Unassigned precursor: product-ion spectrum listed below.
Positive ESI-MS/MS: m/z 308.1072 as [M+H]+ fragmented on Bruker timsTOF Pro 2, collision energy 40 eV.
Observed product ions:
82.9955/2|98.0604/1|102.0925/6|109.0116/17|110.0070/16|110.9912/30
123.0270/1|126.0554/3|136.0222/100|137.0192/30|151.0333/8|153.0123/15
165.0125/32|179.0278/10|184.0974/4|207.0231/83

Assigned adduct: [M+H]+. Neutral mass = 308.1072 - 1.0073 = 307.0999 Da.
47 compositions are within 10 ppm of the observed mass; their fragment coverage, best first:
C14H17N3O3S +2.8 ppm, 100%
C8H18N7O2PS +6.2 ppm, 100%
C9H18ClN7OS +5.6 ppm, 88%
C11H15F2N3O5 +6.3 ppm, 87%
Fragment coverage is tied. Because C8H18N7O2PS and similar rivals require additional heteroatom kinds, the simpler C14H17N3O3S is chosen (+2.8 ppm; RDBE 8).
Which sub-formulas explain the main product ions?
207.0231 C9H7N2O2S+, loss of C5H11NO
179.0278 C8H7N2OS+, loss of C6H11NO2
165.0125 C7H5N2OS+, loss of C7H13NO2
153.0123 C6H5N2OS+, loss of C8H13NO2
137.0192 C6H5N2S+, loss of C8H13NO3
Fragment-to-structure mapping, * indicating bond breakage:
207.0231 *C(=O)CCc1nnc(-c2ccsc2)o1
179.0278 *CCc1nnc(-c2ccsc2)o1
165.0125 *Cc1nnc(-c2ccsc2)o1
153.0123 *c1nnc(-c2ccsc2)o1
Correct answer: CC1COCCN1C(=O)CCc1nnc(-c2ccsc2)o1 with formula C14H17N3O3S
